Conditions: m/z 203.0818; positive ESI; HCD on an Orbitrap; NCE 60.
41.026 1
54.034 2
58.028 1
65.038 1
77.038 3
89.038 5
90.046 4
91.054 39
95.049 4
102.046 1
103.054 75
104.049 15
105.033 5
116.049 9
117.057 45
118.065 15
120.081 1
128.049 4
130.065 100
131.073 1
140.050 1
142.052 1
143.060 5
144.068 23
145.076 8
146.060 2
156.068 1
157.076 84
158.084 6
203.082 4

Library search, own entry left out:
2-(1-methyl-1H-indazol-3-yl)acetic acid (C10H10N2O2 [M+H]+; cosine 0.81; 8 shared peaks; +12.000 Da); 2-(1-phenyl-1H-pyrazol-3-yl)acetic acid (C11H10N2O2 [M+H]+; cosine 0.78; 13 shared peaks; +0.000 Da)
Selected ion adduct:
[M+H]+
Elemental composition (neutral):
C11H10N2O2
Structurally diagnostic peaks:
77.038 = phenyl
Molecular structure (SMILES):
c1ccc(-c2cncn2CC(=O)O)cc1
Compound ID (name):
2-(5-phenyl-1H-imidazol-1-yl)acetic acid
